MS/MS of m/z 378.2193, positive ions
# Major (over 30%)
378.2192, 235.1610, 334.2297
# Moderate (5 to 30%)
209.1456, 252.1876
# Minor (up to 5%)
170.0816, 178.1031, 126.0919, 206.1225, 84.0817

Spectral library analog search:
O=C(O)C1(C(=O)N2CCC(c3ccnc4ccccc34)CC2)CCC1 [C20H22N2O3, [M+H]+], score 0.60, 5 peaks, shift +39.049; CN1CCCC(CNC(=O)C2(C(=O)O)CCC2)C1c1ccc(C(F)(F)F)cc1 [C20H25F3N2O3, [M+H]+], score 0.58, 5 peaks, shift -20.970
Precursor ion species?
[M+H]+
Best-fit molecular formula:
C20H28FN3O3
What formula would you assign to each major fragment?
334.2297 C19H29FN3O+; 252.1876 C14H23FN3+; 235.1610 C14H20FN2+; 209.1456 C12H18FN2+
Present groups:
carboxylic acid, amide, tertiary amine, aniline nitrogen, benzene ring, piperazine, aryl fluoride
Q: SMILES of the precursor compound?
CCN1CCN(c2ccc(F)cc2C(C)NC(=O)C2(C(=O)O)CCC2)CC1
Instrument:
Bruker timsTOF Pro 2
Collision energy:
20 eV
Collision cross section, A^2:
185.6
